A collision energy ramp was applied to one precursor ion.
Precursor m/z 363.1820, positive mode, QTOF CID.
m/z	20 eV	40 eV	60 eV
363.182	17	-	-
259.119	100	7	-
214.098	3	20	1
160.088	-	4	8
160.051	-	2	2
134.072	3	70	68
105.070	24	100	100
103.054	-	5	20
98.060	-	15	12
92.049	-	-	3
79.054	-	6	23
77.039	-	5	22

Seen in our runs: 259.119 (C13H15N4O2+) tops the low-energy scan, 105.070 (C8H9+) tops the high-energy scan.
Adduct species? [M+H]+. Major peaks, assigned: 259.119 C13H15N4O2+, 214.098 C12H12N3O+, 134.072 C7H8N3+, 105.070 C8H9+, 103.054 C8H7+, 98.060 C5H8NO+, 79.054 C6H7+, 77.039 C6H5+. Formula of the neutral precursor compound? C21H22N4O2. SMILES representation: CC(c1ccccc1)n1c(NC(=O)C2CCCC(=O)N2)nc2ccccc21.
